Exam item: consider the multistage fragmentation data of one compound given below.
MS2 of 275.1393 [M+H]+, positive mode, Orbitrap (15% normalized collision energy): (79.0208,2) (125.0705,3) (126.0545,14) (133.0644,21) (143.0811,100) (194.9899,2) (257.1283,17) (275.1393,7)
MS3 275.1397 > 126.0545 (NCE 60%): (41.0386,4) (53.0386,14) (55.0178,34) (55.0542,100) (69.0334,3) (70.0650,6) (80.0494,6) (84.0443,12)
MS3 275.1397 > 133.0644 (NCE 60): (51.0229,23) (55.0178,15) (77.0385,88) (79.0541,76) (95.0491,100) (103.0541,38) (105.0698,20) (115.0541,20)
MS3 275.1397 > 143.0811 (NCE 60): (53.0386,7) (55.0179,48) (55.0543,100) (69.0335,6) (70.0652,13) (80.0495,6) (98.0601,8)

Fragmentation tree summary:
C15H19N2O3+ -(C9H11NO)-> C6H8NO2+
C15H19N2O3+ -(C6H10N2O2)-> C9H9O+
C15H19N2O3+ -(C9H8O)-> C6H11N2O2+
1. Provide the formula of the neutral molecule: C15H18N2O3
2. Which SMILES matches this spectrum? O=C1CC(C(=O)NC2c3ccccc3CC2O)CCN1
